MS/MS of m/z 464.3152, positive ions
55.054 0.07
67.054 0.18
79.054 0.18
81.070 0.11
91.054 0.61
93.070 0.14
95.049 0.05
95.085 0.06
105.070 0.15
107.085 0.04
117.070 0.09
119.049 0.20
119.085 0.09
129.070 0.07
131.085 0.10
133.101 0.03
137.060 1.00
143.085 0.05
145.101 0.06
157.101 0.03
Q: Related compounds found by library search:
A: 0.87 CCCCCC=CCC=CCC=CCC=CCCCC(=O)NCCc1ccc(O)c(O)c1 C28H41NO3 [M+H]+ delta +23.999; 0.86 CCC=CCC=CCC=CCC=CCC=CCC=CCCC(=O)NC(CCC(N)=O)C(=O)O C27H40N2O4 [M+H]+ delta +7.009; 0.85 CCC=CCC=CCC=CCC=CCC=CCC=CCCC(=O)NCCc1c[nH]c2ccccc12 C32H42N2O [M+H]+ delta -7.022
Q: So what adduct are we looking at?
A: [M+H]+
Q: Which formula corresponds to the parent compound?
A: C30H41NO3
Q: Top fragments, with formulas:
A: 137.060 C8H9O2+; 119.049 C8H7O+; 105.070 C8H9+; 93.070 C7H9+; 91.054 C7H7+; 81.070 C6H9+; 79.054 C6H7+; 67.054 C5H7+
Q: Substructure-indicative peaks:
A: 91.054 = benzyl/tropylium
Q: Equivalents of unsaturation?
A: 11
Q: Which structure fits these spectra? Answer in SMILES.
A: CCC=CCC=CCC=CCC=CCC=CCC=CCCC(=O)NCCc1ccc(O)c(O)c1
Q: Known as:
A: dopamine-C22:6
Q: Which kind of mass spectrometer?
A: Orbitrap ID-X
Q: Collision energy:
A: NCE 60%
